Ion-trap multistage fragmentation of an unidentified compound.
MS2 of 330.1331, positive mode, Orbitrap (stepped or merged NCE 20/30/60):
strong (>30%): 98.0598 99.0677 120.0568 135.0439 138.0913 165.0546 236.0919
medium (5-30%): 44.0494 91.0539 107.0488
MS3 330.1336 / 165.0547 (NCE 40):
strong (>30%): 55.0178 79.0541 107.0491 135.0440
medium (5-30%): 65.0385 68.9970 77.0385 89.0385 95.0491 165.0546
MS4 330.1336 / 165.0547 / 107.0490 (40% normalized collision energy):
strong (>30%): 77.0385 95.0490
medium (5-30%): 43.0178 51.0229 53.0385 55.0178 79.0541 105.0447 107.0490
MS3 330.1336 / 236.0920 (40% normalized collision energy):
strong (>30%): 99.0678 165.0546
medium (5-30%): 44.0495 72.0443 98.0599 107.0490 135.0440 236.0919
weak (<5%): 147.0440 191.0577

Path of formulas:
C18H20NO5+, minus C9H11NO2 gives C9H9O3+, minus C2H2O2 gives C7H7O+
C18H20NO5+, minus C6H6O gives C12H14NO4+
What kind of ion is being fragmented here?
[M+H]+
Write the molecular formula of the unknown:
C18H19NO5
Structure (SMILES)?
CC(Oc1ccc2c(c1)OCO2)C(=O)NCCOc1ccccc1
